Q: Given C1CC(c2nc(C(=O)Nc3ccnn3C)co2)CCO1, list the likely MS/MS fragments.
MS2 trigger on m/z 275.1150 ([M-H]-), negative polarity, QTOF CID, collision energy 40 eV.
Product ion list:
strong (over 30%): [152.071]
medium (5 to 30%): [220.109, 275.115, 192.114, 231.124, 134.060, 175.087, 162.103, 96.057, 247.121]
weak (up to 5%): [162.054, 83.050, 125.060, 135.068, 109.003, 174.105]
Ion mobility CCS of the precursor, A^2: 172.0
